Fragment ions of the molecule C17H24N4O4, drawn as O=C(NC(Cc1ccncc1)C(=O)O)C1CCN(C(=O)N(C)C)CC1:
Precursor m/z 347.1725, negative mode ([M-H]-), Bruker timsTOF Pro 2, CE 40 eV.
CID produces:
104.0498 -- 1.000 (C7H6N-) | 92.0497 -- 0.978 (C6H6N-) | 148.0401 -- 0.488 (C8H6NO2-) | 198.1243 -- 0.105 (C9H16N3O2-) | 165.0677 -- 0.078 (C8H9N2O2-) | 78.0338 -- 0.067 (C5H4N-)
Collision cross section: 203.4
